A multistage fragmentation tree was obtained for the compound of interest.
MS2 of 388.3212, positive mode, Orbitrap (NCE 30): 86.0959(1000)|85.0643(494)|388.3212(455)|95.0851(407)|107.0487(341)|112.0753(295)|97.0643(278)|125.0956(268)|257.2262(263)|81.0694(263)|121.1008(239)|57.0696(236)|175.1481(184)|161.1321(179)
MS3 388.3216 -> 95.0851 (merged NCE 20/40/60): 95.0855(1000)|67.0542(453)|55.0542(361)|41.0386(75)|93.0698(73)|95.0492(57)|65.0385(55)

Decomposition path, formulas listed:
C25H42NO2+ -(C18H31NO2)-> C7H11+
- The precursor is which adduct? [M+H-H2O]+
- Which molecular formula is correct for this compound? C25H43NO3
- What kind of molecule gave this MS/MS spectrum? Organoheterocyclic compounds > Piperidines > N-acylpiperidines
- Elucidated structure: CCCCCC=CC(CCCCCCCC=CC=CC(=O)N1CCCCC1)OO
